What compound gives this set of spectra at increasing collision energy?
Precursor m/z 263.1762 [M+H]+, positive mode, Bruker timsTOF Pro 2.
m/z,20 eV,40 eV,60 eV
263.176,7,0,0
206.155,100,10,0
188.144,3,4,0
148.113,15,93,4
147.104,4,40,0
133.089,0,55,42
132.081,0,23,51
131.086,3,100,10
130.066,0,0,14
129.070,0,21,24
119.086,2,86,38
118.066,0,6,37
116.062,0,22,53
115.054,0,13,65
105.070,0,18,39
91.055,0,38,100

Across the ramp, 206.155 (C13H20NO+) is the base peak at the low end and 91.055 (C7H7+) at the high end.
1. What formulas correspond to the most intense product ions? 206.155 C13H20NO+; 148.113 C10H14N+; 147.104 C10H13N+; 133.089 C9H11N+; 132.081 C9H10N+; 131.086 C10H11+; 129.070 C10H9+; 119.086 C9H11+
2. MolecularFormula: C15H22N2O2
3. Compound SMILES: CNC(=O)N1CC(c2cc(C)ccc2C)OCC1C
